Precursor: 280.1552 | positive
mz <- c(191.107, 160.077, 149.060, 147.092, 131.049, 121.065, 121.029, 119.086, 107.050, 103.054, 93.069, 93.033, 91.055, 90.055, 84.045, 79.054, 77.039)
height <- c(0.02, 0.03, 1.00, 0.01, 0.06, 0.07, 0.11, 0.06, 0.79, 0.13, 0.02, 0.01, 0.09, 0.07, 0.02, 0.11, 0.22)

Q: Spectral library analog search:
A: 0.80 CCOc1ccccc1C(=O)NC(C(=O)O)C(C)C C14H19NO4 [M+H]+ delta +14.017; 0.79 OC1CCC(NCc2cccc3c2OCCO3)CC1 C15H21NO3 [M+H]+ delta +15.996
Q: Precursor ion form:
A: [M+H]+
Q: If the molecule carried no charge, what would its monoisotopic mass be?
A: 279.1471
Q: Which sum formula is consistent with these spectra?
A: C15H21NO4
Q: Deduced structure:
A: c1cc(OCCC(=O)NCC(=O)OC)ccc1C(C)C
Q: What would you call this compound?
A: methyl 2-{3-[4-(propan-2-yl)phenoxy]propanamido}acetate
Q: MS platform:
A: Bruker timsTOF Pro 2
Q: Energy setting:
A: 40 eV
Q: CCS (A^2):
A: 174.6
